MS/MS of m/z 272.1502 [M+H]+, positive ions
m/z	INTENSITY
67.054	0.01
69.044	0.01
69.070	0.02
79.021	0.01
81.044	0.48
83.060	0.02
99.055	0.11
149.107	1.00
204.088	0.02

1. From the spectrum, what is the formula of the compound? C14H17N5O
2. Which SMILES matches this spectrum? O=C(NCc1ccn(C2CCCC2)n1)c1cncnc1
3. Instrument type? Orbitrap ID-X
4. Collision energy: NCE 30
